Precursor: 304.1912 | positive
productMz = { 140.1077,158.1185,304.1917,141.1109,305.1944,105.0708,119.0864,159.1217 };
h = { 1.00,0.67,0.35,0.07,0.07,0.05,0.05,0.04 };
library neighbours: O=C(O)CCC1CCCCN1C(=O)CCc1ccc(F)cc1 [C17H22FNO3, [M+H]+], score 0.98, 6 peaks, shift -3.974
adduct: [M+H]+
formula: C18H25NO3
smiles: Cc1ccc(CCC(=O)N2CCCCC2CCC(=O)O)cc1
instrument: Bruker timsTOF Pro 2
collision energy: 20 eV
ccs: 168.8
